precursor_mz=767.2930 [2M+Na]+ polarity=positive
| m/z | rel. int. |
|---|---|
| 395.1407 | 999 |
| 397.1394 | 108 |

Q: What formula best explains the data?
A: C20H24N2O3S
Q: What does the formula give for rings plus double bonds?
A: 10
Q: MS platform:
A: Bruker timsTOF Pro 2
Q: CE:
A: 20/40/60 eV combined
Q: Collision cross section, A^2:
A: 276.2
